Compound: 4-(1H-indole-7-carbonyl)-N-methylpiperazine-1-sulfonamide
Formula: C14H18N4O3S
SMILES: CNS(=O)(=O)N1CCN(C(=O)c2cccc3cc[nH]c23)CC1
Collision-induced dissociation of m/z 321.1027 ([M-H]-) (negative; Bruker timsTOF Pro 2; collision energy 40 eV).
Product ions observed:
HIGH, above 30% of base peak	228.1143 [C13H14N3O-]
MID, 5-30%	116.0507 [C8H6N-]; 159.0561 [C9H7N2O-]; 173.0726 [C10H9N2O-]; 226.0984 [C13H12N3O-]
LOW, below 5%	141.0462 [C9H5N2-]; 144.0449; 172.0771 [C11H10NO-]; 185.0726 [C11H9N2O-]
